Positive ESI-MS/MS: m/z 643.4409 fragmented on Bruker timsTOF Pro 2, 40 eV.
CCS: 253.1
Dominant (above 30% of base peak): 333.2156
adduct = [2M+Na]+
formula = C17H30N2O3
precursor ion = C34H60N4NaO6+
